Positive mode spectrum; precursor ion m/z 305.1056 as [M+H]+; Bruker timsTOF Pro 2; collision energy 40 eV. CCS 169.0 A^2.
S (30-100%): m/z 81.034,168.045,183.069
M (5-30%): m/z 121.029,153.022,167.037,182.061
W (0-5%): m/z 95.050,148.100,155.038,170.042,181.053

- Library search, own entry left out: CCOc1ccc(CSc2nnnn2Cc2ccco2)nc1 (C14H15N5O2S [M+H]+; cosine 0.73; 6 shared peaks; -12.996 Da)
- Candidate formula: C16H17ClN2O2
- Assign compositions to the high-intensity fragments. 183.069 C9H12ClN2+, 168.045 C11H6NO+, 81.034 C5H5O+
- Elucidated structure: CN1CCN(C(=O)CCc2ccco2)c2cc(Cl)ccc21
